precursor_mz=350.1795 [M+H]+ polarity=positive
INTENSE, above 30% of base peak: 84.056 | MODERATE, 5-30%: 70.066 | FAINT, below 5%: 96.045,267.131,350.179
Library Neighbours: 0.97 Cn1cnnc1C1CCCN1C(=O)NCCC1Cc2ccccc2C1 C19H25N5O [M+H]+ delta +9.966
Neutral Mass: 349.1714
Candidate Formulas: C17H21F2N5O (+2.3 ppm), C19H27NO3S (+3.0 ppm), C10H26F2N5O4P (+9.1 ppm), C19H24FNO4 (+9.4 ppm), C16H29Cl2N3O (+9.9 ppm); 36 CHNOPSFCl formulas within 10 ppm
Formula: C17H21F2N5O
Fragments: 84.056 C3H6N3+, 70.066 C4H8N+
Diagnostic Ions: 70.066 = pyrrolinium (proline/pyrrolidine immonium)
Groups: urea; benzene ring; pyrrolidine; aryl fluoride
Smiles: CC(CNC(=O)N1CCCC1c1nncn1C)c1ccc(F)c(F)c1
Instrument: Bruker timsTOF Pro 2
Collision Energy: 40 eV
Ccs: 170.4
